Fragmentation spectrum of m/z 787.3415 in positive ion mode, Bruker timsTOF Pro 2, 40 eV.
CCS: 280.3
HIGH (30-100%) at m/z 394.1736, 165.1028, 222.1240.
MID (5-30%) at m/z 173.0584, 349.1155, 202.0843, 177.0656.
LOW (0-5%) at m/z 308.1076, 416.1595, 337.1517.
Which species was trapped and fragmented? [2M+H]+. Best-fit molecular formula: C20H22F3N3O2. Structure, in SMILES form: CCNC(=O)c1cccc(NC(=O)CNC(c2ccc(C)cc2)C(F)(F)F)c1.
